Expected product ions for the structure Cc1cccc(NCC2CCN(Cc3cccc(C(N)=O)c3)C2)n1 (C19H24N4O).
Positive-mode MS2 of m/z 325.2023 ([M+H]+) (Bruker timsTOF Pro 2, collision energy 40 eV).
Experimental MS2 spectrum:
{106.065, 0.06} (C7H8N+); {119.050, 0.13} (C8H7O+); {121.076, 0.23} (C7H9N2+); {134.060, 1.00} (C8H8NO+); {175.123, 0.10} (C11H15N2+); {215.118, 0.06} (C13H15N2O+); {217.134, 0.12} (C13H17N2O+); {325.203, 0.07} (C19H25N4O+)
